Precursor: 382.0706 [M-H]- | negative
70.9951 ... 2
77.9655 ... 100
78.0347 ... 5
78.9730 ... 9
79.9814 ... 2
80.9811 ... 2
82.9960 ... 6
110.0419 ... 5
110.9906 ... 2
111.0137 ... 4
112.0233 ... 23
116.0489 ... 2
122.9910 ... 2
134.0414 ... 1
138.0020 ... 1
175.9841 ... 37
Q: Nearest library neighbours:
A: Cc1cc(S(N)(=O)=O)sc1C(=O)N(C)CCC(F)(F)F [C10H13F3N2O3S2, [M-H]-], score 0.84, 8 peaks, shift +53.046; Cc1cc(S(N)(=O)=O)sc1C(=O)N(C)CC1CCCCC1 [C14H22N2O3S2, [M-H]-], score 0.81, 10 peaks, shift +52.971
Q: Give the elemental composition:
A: C16H18FN3O3S2
Q: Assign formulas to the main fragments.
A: 175.9841 C5H6NO2S2-; 110.0419 C6H5FN-; 78.9730 HNO2S-; 78.0347 C5H4N-; 77.9655 NO2S-
Q: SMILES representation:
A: Cc1cc(S(N)(=O)=O)sc1C(=O)N1CCN(c2ccccc2F)CC1
Q: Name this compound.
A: 5-[4-(2-fluorophenyl)piperazine-1-carbonyl]-4-methylthiophene-2-sulfonamide
Q: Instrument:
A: Bruker timsTOF Pro 2
Q: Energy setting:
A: 60 eV
Q: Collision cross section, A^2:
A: 194.5
